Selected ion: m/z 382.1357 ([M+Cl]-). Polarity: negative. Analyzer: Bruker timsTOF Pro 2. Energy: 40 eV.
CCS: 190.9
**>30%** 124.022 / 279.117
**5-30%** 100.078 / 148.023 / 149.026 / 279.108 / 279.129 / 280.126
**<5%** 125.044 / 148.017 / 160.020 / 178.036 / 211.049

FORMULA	C18H25N3O2S
SMILES	CC(C#N)CSc1ccccc1NC(=O)CCNC(=O)C(C)(C)C
NAME	N-[2-({2-[(2-cyano-2-methylethyl)sulfanyl]phenyl}carbamoyl)ethyl]-2,2-dimethylpropanamide
